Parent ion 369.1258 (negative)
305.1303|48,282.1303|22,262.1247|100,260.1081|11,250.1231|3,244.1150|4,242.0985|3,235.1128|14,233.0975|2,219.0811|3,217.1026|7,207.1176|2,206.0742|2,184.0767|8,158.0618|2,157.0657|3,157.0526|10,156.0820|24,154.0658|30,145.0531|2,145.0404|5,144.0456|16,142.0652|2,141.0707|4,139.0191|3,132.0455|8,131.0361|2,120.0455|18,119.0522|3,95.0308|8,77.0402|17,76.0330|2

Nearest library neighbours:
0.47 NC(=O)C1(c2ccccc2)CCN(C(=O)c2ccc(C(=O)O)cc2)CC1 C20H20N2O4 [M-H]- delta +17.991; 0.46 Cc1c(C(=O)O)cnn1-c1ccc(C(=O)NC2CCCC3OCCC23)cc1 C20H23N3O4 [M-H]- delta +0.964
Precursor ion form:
[M-H]-
Molecular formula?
C20H19FN2O4
Q: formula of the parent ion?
C20H18FN2O4-
Annotate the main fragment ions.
282.1303 C18H17FNO-, 156.0820 C11H10N-, 154.0658 C11H8N-
Canonical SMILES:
C1CC(C(N)=O)(c2ccccc2)CCN1C(=O)c1ccc(C(=O)O)cc1F
MS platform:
Bruker timsTOF Pro 2
Collision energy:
40 eV
Collision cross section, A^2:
199.7
